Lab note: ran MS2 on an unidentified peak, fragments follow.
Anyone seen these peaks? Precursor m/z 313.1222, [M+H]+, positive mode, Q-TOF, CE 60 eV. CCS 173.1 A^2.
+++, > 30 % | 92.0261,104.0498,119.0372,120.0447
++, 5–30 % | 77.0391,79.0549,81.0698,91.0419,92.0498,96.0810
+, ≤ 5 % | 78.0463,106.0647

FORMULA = C14H20N2O4S
SMILES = CS(=O)(=O)Nc1ccccc1C(=O)NC1CCC(O)CC1
